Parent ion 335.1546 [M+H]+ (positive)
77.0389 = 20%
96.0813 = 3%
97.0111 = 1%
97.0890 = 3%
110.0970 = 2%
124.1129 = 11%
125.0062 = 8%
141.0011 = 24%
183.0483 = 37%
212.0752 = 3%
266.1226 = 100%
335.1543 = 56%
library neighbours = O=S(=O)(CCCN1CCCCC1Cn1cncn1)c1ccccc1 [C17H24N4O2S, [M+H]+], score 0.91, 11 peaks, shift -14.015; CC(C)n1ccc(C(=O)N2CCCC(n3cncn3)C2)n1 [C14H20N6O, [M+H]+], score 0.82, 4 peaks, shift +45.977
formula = C16H22N4O2S
fragments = 266.1226 C14H20NO2S+; 183.0483 C9H11O2S+; 141.0011 C6H5O2S+
groups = sulfone; tertiary amine; benzene ring; pyrrolidine
smiles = O=S(=O)(CCCN1CCCC1Cn1cncn1)c1ccccc1
instrument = Bruker timsTOF Pro 2
collision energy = stepped 20/40/60 eV
ccs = 171.9
